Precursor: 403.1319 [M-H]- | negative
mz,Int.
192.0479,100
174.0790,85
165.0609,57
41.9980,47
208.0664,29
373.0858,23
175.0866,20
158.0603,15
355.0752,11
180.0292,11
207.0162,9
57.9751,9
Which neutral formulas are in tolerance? C15H31Cl2N2O4P (-1.7 ppm), C13H19ClF2N10O (-2.0 ppm), C20H24N2O5S (-3.5 ppm), C17H25ClF4O4 (+3.5 ppm), C15H27F2O8P (-4.9 ppm); 83 CHNOPSFCl formulas within 5 ppm. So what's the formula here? C20H24N2O5S. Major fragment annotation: 192.0479 C10H10NOS-; 165.0609 C9H11NS-; 41.9980 CNO-. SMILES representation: COc1cc(C(=O)Nc2sc3c(c2C(N)=O)CCCCC3)cc(OC)c1OC. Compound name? 2-[(3,4,5-trimethoxybenzoyl)amino]-5,6,7,8-tetrahydro-4H-cyclohepta[b]thiophene-3-carboxamide. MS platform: Orbitrap ID-X. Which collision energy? NCE 60%.
